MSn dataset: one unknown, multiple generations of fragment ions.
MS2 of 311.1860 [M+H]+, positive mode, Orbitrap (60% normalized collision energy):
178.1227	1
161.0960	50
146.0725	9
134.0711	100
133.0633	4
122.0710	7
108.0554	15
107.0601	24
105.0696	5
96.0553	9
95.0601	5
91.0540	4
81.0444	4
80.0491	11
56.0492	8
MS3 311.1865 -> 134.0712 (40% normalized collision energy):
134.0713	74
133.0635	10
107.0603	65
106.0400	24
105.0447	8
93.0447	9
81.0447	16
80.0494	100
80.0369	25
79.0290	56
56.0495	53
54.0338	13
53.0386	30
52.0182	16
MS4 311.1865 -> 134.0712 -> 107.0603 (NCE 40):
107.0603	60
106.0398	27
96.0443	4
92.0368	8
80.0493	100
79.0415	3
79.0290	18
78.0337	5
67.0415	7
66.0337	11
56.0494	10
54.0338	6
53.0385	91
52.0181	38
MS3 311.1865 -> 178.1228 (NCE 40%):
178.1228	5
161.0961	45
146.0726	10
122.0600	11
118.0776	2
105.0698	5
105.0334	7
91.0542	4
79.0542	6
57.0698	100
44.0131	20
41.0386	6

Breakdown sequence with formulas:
C18H23N4O+ -(C11H15NO)-> C7H8N3+ -(CHN)-> C6H7N2+
C18H23N4O+ -(C7H7N3)-> C11H16NO+
{"formula": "C18H22N4O", "smiles": "CC(C)(C)c1ccc(C(=O)N2CC(Nc3ccncn3)C2)cc1"}
